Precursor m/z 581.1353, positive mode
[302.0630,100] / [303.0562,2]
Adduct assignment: [2M+Na]+
Composition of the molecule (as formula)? C14H14FNO2S
MS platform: Bruker timsTOF Pro 2
Collision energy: 20/40/60 eV combined
Collision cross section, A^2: 224.7
